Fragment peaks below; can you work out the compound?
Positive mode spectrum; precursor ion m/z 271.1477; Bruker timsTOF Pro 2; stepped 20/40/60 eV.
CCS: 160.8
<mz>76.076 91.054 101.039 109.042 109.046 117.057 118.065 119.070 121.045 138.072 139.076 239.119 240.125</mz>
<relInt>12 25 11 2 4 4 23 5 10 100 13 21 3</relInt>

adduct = [M+H]+
neutral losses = CH4O (methanol) to 239.119
formula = C13H19FN2O3
smiles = COC(CNC(=O)NC(C)CO)c1ccc(F)cc1
name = 1-[2-(4-fluorophenyl)-2-methoxyethyl]-3-(1-hydroxypropan-2-yl)urea
